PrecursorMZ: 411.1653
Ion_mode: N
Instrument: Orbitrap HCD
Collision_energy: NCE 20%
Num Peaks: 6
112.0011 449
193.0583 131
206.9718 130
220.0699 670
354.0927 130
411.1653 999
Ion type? [M-H]-. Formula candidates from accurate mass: C18H31Cl2F5 (+0.7 ppm), C19H23F3N4O3 (+0.9 ppm), C14H21FN10O4 (-1.3 ppm), C17H25F5N4S (+1.4 ppm), C12H20F4N10O2 (+4.6 ppm); 68 CHNOPSFCl formulas within 5 ppm. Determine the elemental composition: C19H23F3N4O3. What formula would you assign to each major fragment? 220.0699 C8H9F3N3O-. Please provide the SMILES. CCCCOc1ccc(NC(=O)N2CCC(c3nnc(C(F)(F)F)o3)CC2)cc1.
